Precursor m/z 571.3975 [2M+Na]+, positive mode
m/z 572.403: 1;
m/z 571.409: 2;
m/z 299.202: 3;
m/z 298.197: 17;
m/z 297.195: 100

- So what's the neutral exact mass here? 274.2045
- Which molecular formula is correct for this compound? C17H26N2O
- Instrument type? Bruker timsTOF Pro 2
- Collision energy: 20 eV
- CCS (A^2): 248.2
